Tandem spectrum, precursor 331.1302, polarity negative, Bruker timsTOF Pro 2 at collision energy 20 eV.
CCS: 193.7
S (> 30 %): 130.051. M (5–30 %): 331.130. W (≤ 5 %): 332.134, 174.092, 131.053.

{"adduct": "[M-H]-", "neutral_mass": "332.1372", "candidate_formulas": "C16H26FO2PS (-0.1 ppm), C17H20N2O5 (+0.8 ppm), C10H25FN4O3S2 (+6.8 ppm); 61 CHNOPSFCl formulas within 10 ppm", "formula": "C17H20N2O5", "name": "4-[1-(4-methylphenyl)-2-oxopyrrolidine-3-carbonyl]morpholine-2-carboxylic acid", "smiles": "O=C1C(C(=O)N2CCOC(C(=O)O)C2)CCN1c1ccc(C)cc1"}
